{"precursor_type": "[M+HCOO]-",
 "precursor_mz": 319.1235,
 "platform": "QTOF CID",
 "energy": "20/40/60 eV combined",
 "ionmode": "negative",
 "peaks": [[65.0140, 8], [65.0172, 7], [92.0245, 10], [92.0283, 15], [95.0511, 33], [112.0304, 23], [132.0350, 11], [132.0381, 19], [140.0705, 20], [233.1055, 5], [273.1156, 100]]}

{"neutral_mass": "274.1241", "formula": "C11H16F2N4O2", "fragments": "273.1156 C11H15F2N4O2-, 140.0705 C7H10NO2-, 132.0381 C4H4F2N3-, 112.0304 C4H3FN3-, 92.0245 C4H2N3-", "smiles": "O=C(NCC1CCCC1O)Nc1cnn(C(F)F)c1"}
